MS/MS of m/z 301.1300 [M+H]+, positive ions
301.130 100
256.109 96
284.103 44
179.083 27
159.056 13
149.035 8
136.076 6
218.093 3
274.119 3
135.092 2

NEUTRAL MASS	300.1222
CANDIDATE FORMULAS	C15H16N4O3 (+1.6 ppm), C12H17FN4O4 (-2.2 ppm), C13H18F2N4S (+2.3 ppm), C10H17ClN8O (+4.5 ppm), C10H22FN2O5P (-7.7 ppm); 37 CHNOPSFCl formulas within 10 ppm
FORMULA	C15H16N4O3
NEUTRAL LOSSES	H3N (ammonia) to 284.103; CH3NO (formamide (or NH3 + CO)) to 256.109
RDBE	10
SMILES	Cc1cc(C2CCCN2C(=O)c2ccc(C(N)=O)nc2)on1
NAME	5-[2-(3-methyl-1,2-oxazol-5-yl)pyrrolidine-1-carbonyl]pyridine-2-carboxamide
INSTRUMENT	Bruker timsTOF Pro 2
COLLISION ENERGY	20 eV
CCS	168.6
